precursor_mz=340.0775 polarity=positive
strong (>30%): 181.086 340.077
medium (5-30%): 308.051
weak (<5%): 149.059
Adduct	[M+H]+
Formula	C14H14FN3O4S
Fragments	308.051 C13H11FN3O3S+
Smiles	COC(=O)c1c(NS(=O)(=O)c2cccc(F)c2)nc2n1CCC2
Instrument	Bruker timsTOF Pro 2
Collision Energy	20 eV
